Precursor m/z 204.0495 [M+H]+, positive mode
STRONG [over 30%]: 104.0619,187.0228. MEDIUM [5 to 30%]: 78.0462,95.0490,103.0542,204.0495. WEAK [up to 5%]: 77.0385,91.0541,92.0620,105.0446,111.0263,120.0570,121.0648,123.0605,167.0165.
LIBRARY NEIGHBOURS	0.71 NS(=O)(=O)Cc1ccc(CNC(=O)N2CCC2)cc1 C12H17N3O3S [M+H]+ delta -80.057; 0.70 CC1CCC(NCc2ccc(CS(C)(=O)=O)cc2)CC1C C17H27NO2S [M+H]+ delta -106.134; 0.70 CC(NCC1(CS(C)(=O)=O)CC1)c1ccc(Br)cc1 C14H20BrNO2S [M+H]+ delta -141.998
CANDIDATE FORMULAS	C6H4F3N5 (+1.7 ppm), C5H11F2NO3S (-2.7 ppm), C8H10FNO2S (+2.9 ppm), C7H9NO6 (-3.8 ppm)
FORMULA	C8H10FNO2S
FRAGMENTS	187.0228 C8H8FO2S+; 104.0619 C8H8+; 78.0462 C6H6+
NEUTRAL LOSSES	H3N (ammonia) to 187.0228
SMILES	NCCc1ccc(S(=O)(=O)F)cc1
INSTRUMENT	Orbitrap ID-X
COLLISION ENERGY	stepped or merged NCE 20/30/60
